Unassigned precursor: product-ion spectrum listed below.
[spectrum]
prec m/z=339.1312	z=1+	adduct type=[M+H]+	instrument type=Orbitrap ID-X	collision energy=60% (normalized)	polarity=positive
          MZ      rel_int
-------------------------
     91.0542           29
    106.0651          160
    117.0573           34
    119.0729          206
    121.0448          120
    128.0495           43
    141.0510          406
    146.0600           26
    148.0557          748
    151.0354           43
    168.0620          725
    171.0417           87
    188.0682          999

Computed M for [M+H]+: 339.1312 - 1.0073 = 338.1239
33 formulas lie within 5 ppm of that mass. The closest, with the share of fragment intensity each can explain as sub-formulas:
C17H17F3N2O2 -0.9 ppm, 100%
C10H17F3N8S -2.9 ppm, 98%
C12H15FN8O3 -3.5 ppm, 88%
C10H14F4N8O +3.7 ppm, 99%
The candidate C17H17F3N2O2 wins on explained fragment intensity; error -0.9 ppm, RDBE 9.
Identify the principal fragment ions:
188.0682 C9H9F3N+, loss of C8H9NO2
171.0417 C9H6F3+, loss of C8H12N2O2
168.0620 C9H8F2N+, loss of C8H10FNO2
151.0354 C9H5F2+, loss of C8H13FN2O2
141.0510 C8H7F2+, loss of C9H11FN2O2
119.0729 C8H9N+, loss of C9H9F3NO2
117.0573 C8H7N+, loss of C9H11F3NO2
106.0651 C7H8N+, loss of C10H10F3NO2
Suggested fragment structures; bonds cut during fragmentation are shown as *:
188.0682 *NCC(*)c1ccc(C(F)(F)F)cc1
171.0417 *CC(*)c1ccc(C(F)(F)F)cc1
106.0651 *Nc1ccc(C)cc1
Record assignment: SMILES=Cc1ccc(NC(=O)NCC(O)c2ccc(C(F)(F)F)cc2)cc1; formula=C17H17F3N2O2
